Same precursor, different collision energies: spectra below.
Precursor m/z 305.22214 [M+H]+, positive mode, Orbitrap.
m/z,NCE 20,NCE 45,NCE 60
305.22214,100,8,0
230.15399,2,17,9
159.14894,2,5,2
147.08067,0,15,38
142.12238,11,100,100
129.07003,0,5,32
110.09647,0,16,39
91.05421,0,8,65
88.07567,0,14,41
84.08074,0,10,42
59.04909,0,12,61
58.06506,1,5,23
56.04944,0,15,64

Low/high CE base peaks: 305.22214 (C18H29N2O2+) / 142.12238 (C8H16NO+).
Q: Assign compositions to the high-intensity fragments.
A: 230.15399 C15H20NO+; 147.08067 C10H11O+; 142.12238 C8H16NO+; 129.07003 C10H9+; 110.09647 C7H12N+; 91.05421 C7H7+; 88.07567 C4H10NO+; 84.08074 C5H10N+
Q: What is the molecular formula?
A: C18H28N2O2
Q: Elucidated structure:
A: COCCN1CCC(NC(=O)CCCc2ccccc2)CC1
